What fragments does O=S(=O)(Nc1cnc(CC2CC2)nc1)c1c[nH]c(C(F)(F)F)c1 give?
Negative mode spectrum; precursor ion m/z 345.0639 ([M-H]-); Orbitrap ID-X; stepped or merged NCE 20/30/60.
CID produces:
# m/z (Th) | Relative | Annotation
134.0222 | 1000 | C5H3F3N-
345.0642 | 720 | C13H12F3N4O2S-
133.0140 | 180 | 
196.9766 | 162 | C5H2F3NO2S-
205.9852 | 98 | 
149.0090 | 75 | 
261.0961 | 33 | 
281.1024 | 29 | 
